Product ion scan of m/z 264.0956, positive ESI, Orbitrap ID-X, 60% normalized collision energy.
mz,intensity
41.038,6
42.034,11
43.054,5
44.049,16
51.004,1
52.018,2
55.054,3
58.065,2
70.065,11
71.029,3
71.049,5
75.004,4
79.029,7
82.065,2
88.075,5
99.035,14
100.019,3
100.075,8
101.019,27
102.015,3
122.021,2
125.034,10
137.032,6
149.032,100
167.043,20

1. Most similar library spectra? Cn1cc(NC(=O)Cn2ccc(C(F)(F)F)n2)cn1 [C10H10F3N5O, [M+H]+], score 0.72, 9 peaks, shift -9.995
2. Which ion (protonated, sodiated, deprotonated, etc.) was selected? [M+H]+
3. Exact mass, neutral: 263.0882
4. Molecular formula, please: C10H12F3N3O2
5. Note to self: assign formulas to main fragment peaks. 149.032 C5H4F3N2+; 100.075 C5H10NO+; 99.035 C4H4FN2+; 79.029 C4H3N2+; 70.065 C4H8N+; 44.049 C2H6N+; 42.034 C2H4N+; 41.038 C3H5+
6. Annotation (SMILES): O=C(Cn1ccc(C(F)(F)F)n1)N1CC(CO)C1
